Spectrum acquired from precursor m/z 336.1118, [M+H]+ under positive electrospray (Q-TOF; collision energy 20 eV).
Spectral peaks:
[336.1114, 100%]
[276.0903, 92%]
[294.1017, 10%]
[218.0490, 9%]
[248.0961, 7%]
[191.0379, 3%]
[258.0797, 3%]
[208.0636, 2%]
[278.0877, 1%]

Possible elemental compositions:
C14H23ClNO4P (-2.4 ppm), C16H18ClN3O3 (+2.5 ppm), C14H15ClFN7 (-4.9 ppm), C12H16F3N5OS (+5.2 ppm), C10H18F4N3O3P (+7.0 ppm); 74 CHNOPSFCl formulas within 10 ppm
What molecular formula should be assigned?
C16H18ClN3O3
Which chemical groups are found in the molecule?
ester; amide; benzene ring; imidazole; aryl chloride
Give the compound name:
1-({[2-chloro-6-(1H-imidazol-1-yl)phenyl]methyl}carbamoyl)-1-methylethyl acetate
Which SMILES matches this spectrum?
CC(C)(OC(C)=O)C(=O)NCc1c(Cl)cccc1-n1ccnc1
